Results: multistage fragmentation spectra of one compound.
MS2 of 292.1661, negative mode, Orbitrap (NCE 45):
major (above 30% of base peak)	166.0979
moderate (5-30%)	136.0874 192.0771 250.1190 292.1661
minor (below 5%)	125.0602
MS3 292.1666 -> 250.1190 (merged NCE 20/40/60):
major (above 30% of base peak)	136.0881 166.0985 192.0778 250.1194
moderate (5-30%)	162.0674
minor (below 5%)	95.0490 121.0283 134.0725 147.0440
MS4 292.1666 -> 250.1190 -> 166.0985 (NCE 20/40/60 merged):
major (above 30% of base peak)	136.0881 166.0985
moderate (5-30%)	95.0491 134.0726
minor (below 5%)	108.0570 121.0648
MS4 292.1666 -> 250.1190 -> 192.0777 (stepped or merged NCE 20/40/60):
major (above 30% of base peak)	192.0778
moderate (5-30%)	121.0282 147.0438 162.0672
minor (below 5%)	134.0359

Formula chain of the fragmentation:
C15H22N3O3- -(C3H6)-> C12H16N3O3- -(C4H4O2)-> C8H12N3O-
C15H22N3O3- -(C3H6)-> C12H16N3O3- -(C3H6O)-> C9H10N3O2-
So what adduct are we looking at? [M-H]-
Identify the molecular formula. C15H23N3O3
Resolved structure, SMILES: C1C(C)OC(C(=O)Nc2cc(C3CCCOC3)[nH]n2)C1C
Molecule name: 3,5-dimethyl-N-[5-(oxan-3-yl)-1H-pyrazol-3-yl]oxolane-2-carboxamide
